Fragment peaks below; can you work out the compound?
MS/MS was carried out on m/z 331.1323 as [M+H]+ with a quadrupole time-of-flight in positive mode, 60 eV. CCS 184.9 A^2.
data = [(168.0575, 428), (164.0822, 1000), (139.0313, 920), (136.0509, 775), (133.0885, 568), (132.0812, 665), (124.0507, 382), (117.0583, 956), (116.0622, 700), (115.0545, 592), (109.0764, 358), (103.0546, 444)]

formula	C17H19ClN4O
smiles	c1(Cl)cccc2c1CCN(C(=O)Nc1cc(C3CC3)n(C)n1)C2
